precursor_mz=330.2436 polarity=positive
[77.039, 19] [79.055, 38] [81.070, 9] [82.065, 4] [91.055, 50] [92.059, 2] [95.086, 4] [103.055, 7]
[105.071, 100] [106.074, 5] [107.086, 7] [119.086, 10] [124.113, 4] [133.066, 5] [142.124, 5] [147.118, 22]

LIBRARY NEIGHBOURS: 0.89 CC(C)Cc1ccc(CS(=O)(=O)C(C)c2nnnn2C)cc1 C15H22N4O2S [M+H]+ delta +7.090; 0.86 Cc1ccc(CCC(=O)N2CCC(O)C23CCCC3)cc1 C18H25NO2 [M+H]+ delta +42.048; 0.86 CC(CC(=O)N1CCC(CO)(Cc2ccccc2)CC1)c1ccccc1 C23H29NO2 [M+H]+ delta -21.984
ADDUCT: [M+H]+
FORMULA: C21H31NO2
SMILES: CC(C)Cc1ccc(CCC(=O)N2C3CCC2CC(CO)C3)cc1
INSTRUMENT: Bruker timsTOF Pro 2
COLLISION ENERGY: 60 eV
CCS: 187.9
